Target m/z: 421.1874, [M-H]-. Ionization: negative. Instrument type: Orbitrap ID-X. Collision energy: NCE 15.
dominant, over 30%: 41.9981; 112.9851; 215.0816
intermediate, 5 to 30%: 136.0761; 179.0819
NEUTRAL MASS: 422.1954
FORMULA: C23H26N4O4
PRECURSOR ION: C23H25N4O4-
FRAGMENTS: 215.0816 C12H11N2O2-, 179.0819 C9H11N2O2-, 136.0761 C8H10NO-, 41.9981 CNO-
SMILES: CCOc1ccc(-c2ccc(=O)n(CCNC(=O)Nc3cc(C)ccc3OC)n2)cc1
